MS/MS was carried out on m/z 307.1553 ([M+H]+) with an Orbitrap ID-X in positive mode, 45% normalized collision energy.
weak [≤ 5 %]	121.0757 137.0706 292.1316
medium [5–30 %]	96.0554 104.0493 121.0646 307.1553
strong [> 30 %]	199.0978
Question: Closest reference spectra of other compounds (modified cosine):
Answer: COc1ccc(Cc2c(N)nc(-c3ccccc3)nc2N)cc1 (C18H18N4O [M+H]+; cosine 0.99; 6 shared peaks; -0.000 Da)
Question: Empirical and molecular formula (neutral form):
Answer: C18H18N4O
Question: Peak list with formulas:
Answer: 292.1316 C17H16N4O+, 199.0978 C11H11N4+, 104.0493 C7H6N+
Question: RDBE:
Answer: 12
Question: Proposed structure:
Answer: Cc1ccc(-n2nc(C(=O)N(C)c3ccccc3)nc2C)cc1
